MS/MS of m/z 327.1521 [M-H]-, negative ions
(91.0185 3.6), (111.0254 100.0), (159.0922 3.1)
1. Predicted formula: C19H21FN2O2
2. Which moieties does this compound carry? alcohol, secondary amine, benzene ring, indole, aryl fluoride
3. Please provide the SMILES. OC(CNCCc1c[nH]c2ccccc12)COc1ccc(F)cc1
4. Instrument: Bruker timsTOF Pro 2
5. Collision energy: 40 eV
6. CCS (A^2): 173.6
